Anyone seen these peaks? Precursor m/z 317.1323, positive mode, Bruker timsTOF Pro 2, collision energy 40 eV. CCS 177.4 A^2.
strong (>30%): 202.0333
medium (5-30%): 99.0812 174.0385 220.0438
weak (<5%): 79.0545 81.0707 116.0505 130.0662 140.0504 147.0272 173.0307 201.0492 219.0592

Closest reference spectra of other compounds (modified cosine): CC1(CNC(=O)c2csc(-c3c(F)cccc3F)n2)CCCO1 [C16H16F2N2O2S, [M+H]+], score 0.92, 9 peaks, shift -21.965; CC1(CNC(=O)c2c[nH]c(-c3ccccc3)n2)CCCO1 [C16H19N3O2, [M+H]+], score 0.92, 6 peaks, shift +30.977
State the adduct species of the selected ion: [M+H]+
MolecularFormula: C17H20N2O2S
Elemental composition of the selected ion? C17H21N2O2S+
How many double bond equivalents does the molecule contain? 9
Structure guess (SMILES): Cc1ccccc1-c1nc(C(=O)NCC2(C)CCCO2)cs1
